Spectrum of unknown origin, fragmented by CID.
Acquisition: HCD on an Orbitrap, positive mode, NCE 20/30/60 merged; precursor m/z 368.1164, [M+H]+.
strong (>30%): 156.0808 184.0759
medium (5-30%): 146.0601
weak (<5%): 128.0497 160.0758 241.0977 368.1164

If [M+H]+ is correct, the neutral compound is 368.1164 - 1.0073 = 367.1091 Da.
With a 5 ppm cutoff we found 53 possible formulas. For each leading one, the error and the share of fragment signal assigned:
C15H15F2N5O4 -0.2 ppm, 100%
C20H18ClN3O2 +1.0 ppm, 100%
C15H19Cl2N7 +3.3 ppm, 100%
Fragments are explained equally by C20H18ClN3O2 and C15H19Cl2N7; identified formula C20H18ClN3O2 (+1.0 ppm, RDBE 13).
Sub-formulas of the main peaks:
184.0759 C12H10NO+, loss of C8H9ClN2O
156.0808 C11H10N+, loss of C9H9ClN2O2
Taken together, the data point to O=C(CCc1ccc2ccccc2n1)NCC(=O)Nc1ccc(Cl)cc1 (C20H18ClN3O2).
